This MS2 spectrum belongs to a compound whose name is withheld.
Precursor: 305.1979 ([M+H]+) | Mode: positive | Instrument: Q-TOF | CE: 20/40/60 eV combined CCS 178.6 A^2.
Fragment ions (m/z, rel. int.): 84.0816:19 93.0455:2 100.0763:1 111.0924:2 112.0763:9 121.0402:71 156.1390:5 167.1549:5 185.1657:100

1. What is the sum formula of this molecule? C16H24N4O2
2. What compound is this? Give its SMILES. N1(C(=O)Nc2ccncc2)CCCC(C(=O)NCC(C)C)C1
